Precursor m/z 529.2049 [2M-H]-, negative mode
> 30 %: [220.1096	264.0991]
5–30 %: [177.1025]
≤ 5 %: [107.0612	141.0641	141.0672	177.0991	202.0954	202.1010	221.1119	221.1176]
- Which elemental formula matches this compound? C12H15N3O4
- Identify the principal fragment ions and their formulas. 264.0991 C12H14N3O4-; 220.1096 C11H14N3O2-; 177.1025 C10H13N2O-
- Assigned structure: CC(C)C(NC(=O)c1cccc(C(=O)O)n1)C(N)=O
- MS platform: Bruker timsTOF Pro 2
- CE: 20/40/60 eV combined
- CCS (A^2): 222.1
